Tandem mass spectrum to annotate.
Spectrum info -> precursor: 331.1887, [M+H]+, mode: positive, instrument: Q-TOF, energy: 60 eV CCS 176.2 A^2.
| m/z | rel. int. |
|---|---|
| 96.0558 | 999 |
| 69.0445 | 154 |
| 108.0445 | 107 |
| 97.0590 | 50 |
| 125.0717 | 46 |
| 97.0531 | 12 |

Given [M+H]+, one obtains M = 331.1887 - 1.0073 = 330.1814 Da.
Of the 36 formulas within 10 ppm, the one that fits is C16H22N6O2 (+3.0 ppm, RDBE 9).
Proposed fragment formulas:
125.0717 C6H9N2O+, loss of C10H14N4O
108.0445 C6H6NO+, loss of C10H17N5O
96.0558 C4H6N3+, loss of C12H17N3O2
Compound: CC(=O)NCc1cc(OC2CCN(Cc3cnn(C)n3)C2)ccn1; Formula: C16H22N6O2
